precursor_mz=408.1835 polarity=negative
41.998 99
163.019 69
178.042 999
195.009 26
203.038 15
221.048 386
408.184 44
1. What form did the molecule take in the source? [M-H]-
2. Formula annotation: C24H28ClN3O
3. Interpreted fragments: 221.048 C11H10ClN2O-, 178.042 C10H9ClN-, 41.998 CNO-
4. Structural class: Organoheterocyclic compounds > Piperidines > Phenylpiperidines
5. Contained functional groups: amide, aniline nitrogen, benzene ring, indole, piperidine, aryl chloride
6. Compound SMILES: CCc1c(C(=O)NCCc2ccc(N3CCCCC3)cc2)[nH]c2ccc(Cl)cc12
7. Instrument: Orbitrap ID-X
8. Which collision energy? 45% (normalized)
